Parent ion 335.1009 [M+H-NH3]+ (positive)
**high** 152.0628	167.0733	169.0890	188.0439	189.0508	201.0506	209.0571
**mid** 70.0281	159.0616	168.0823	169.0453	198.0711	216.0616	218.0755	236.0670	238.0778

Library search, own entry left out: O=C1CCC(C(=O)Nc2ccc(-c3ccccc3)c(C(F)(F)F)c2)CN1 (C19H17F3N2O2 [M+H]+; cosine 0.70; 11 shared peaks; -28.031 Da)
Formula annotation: C17H16F3N3O2
What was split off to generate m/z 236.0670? C4H5NO2
Double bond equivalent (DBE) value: 10
Resolved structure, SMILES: NC(=O)NCCC(=O)Nc1ccc(-c2ccccc2)c(C(F)(F)F)c1
MS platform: Bruker timsTOF Pro 2
Collision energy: 60 eV
CCS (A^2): 180.6
